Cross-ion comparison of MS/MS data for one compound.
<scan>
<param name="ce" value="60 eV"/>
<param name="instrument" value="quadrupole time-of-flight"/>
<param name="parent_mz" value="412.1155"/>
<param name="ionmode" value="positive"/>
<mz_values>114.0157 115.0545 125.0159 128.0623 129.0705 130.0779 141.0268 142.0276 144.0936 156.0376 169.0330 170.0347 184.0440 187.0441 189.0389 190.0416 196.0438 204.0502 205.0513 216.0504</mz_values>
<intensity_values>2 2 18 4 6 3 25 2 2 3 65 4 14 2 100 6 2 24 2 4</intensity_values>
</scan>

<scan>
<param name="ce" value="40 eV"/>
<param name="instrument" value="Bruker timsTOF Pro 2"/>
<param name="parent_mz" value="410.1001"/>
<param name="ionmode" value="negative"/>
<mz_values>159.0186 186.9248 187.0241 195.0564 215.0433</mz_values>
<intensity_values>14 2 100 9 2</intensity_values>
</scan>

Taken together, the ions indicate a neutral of 411.1082 from 412.1155 as [M+H]+; 411.1074 from 410.1001 as [M-H]-.
1. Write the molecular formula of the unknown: C18H17ClF3N5O
2. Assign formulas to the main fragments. from the [M-H]- precursor, 187.0241 C6H2F3N4-
3. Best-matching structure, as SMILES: FC(F)(F)c1nnc2ccc(NCC3(c4cccc(Cl)c4)CCOCC3)nn12
